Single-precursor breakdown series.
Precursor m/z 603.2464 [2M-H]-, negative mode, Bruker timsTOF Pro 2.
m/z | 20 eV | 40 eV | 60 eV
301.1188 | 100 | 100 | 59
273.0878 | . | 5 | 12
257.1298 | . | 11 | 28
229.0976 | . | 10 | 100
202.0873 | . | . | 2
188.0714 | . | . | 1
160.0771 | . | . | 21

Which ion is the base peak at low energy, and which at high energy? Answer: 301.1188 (C16H17N2O4-) and 229.0976 (C13H13N2O2-), respectively.
Fragments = 301.1188 C16H17N2O4-, 273.0878 C14H13N2O4-, 257.1298 C15H17N2O2-, 229.0976 C13H13N2O2-, 160.0771 C10H10NO-
Formula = C16H18N2O4
Smiles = O=C(NC1(C(=O)O)CCC1)c1ccc(N2CCCC2=O)cc1
Name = 1-[4-(2-oxopyrrolidin-1-yl)benzamido]cyclobutane-1-carboxylic acid
